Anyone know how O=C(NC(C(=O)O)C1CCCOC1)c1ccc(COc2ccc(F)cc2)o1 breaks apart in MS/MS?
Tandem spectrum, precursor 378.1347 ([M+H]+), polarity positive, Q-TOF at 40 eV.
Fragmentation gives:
peak_mz = [97.066,108.022,137.048,163.056,191.051,219.046,221.106,267.111]
h = [0.25,0.63,0.09,0.29,0.33,0.16,1.00,0.22]
CCS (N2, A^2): 184.3
